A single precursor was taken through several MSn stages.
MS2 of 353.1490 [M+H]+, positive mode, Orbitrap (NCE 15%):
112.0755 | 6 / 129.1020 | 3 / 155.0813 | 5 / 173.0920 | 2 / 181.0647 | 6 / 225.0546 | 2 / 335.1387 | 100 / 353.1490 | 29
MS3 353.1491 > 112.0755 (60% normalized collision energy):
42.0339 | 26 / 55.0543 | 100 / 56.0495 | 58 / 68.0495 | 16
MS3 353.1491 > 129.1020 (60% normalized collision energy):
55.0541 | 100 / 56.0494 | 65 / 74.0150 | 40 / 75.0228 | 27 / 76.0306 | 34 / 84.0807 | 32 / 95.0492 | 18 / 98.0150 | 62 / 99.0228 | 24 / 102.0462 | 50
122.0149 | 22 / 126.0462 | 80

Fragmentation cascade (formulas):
C20H21N2O4+ -(C14H11NO3)-> C6H10NO+
C20H21N2O4+ -(C14H8O3)-> C6H13N2O+
Which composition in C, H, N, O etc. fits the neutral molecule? C20H20N2O4. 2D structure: C1(C(N)=O)CCN(C(=O)c2ccccc2-c2ccccc2C(=O)O)CC1. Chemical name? 2'-(4-carbamoylpiperidine-1-carbonyl)-[1,1'-biphenyl]-2-carboxylic acid.
